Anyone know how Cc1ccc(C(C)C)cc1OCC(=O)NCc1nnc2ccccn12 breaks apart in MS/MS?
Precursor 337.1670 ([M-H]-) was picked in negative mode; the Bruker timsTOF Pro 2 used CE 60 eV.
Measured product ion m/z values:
high (30-100%):
149.097
mid (5-30%):
118.041 / 133.065 / 134.073
low (0-5%):
91.030 / 172.039
CCS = 180.0
